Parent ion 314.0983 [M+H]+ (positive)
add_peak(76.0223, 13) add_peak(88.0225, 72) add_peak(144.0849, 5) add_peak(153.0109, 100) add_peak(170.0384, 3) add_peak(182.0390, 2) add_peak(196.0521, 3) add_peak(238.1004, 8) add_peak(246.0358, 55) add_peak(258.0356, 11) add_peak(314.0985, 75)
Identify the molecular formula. C15H20ClNO2S. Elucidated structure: Cc1ccc(C(=O)N2CCS(=O)C(C)(C)CC2)c(Cl)c1. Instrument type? Bruker timsTOF Pro 2. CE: 20 eV. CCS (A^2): 166.0.
